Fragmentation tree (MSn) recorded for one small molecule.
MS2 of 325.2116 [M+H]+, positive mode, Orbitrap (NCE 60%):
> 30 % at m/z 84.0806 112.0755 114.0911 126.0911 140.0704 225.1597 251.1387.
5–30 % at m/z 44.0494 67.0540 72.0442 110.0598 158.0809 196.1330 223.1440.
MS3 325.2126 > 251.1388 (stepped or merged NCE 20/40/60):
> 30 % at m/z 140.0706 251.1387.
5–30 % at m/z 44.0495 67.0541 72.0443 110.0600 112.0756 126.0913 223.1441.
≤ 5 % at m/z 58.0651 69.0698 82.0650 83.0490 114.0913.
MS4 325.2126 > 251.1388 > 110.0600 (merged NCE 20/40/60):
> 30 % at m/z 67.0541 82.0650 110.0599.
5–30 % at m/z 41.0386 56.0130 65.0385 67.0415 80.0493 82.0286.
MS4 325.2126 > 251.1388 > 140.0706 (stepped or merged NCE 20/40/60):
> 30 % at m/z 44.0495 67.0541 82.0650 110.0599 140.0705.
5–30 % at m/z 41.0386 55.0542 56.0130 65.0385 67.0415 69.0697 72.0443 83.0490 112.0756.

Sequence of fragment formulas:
C17H29N2O4+ -(C4H10O)-> C13H19N2O3+ -(C7H11NO2)-> C6H8NO+
C17H29N2O4+ -(C4H10O)-> C13H19N2O3+ -(C6H9NO)-> C7H10NO2+
Formula	C17H28N2O4
Smiles	CC(C)(C)OC(=O)N1CCCC(C(=O)N2CC3COCC3C2)C1
